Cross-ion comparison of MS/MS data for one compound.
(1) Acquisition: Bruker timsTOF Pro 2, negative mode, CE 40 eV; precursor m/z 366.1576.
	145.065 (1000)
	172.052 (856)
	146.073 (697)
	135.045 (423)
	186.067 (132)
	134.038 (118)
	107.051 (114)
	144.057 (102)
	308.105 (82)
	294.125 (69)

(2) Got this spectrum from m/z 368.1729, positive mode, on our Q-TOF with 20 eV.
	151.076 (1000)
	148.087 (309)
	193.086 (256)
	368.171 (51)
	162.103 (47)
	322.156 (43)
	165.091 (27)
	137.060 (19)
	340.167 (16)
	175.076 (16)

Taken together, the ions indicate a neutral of 367.1649 from 366.1576 as [M-H]-, 367.1656 from 368.1729 as [M+H]+.
FORMULA: C19H21N5O3
FRAGMENTS: from the [M+H]+ precursor, 193.086 C11H13O3+; 151.076 C9H11O2+
SMILES: COc1ccc(CCC(=O)Nc2cc(-n3cnnn3)ccc2C)cc1OC
